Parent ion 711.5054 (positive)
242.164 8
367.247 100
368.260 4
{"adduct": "[2M+Na]+", "neutral_mass": "344.2576", "formula": "C20H32N4O", "fragments": "367.247 C20H32N4NaO+, 242.164 C13H21N3Na+", "rdbe": "7", "smiles": "C1(CN(C)Cc2cccnc2)CCCN(C(=O)NCC2CCCC2)C1", "instrument": "Bruker timsTOF Pro 2", "collision_energy": "60 eV", "ccs": "267.4"}
